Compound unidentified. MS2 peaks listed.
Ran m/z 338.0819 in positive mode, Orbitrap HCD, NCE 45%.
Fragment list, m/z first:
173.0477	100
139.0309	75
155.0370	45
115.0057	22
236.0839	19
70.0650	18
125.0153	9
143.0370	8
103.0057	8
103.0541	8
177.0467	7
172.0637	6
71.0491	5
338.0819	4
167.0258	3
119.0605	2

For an [M+H]+ ion, the uncharged species has mass 338.0819 - 1.0073 = 337.0746 Da.
5 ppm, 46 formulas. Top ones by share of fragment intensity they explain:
C15H17ClN3O2P -0.2 ppm, 100%
C16H17Cl2N3O -0.7 ppm, 100%
C14H13ClFN5O2 +1.3 ppm, 100%
C10H14F2N5O4P -1.6 ppm, 100%
Parsimony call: C16H17Cl2N3O (-0.7 ppm, RDBE 9) beats C15H17ClN3O2P, which covers the fragments equally but needs more heteroatom kinds.
Fragment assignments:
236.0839 C13H15ClNO+, loss of C3H3ClN2
155.0370 C7H8ClN2+, loss of C9H10ClNO
143.0370 C6H8ClN2+, loss of C10H10ClNO
139.0309 C8H8Cl+, loss of C8H10ClN3O
125.0153 C7H6Cl+, loss of C9H12ClN3O; chlorobenzyl
115.0057 C4H4ClN2+, loss of C12H14ClNO
103.0541 C8H7+, loss of C8H11Cl2N3O
103.0057 C3H4ClN2+, loss of C13H14ClNO
70.0650 C4H8N+, loss of C12H10Cl2N2O
Answer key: 1-{3-[(4-chloro-1H-pyrazol-1-yl)methyl]azetidin-1-yl}-3-(3-chlorophenyl)propan-1-one (C16H17Cl2N3O); SMILES C(C1CN(C(=O)CCc2cccc(Cl)c2)C1)n1cc(Cl)cn1
